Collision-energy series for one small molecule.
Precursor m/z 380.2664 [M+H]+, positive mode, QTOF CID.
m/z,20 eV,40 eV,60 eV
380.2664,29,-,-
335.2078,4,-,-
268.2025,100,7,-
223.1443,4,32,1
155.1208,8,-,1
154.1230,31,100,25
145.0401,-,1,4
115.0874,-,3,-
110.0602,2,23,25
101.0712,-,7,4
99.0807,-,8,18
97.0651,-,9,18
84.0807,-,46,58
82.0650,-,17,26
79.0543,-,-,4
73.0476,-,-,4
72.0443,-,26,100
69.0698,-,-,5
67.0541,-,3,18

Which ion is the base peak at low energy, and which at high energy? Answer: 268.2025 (C14H26N3O2+) and 72.0443 (C3H6NO+), respectively.
Q: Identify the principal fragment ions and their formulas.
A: 268.2025 C14H26N3O2+; 223.1443 C12H19N2O2+; 154.1230 C9H16NO+; 110.0602 C6H8NO+; 99.0807 C6H11O+; 97.0651 C6H9O+; 84.0807 C5H10N+; 82.0650 C5H8N+
Q: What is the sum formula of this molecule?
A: C19H33N5O3
Q: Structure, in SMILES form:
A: CC(C)c1noc(C(NC2CCN(C(=O)N(C)C)CC2)C2CCOCC2)n1
Q: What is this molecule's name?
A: N,N-dimethyl-4-{[(oxan-4-yl)[3-(propan-2-yl)-1,2,4-oxadiazol-5-yl]methyl]amino}piperidine-1-carboxamide
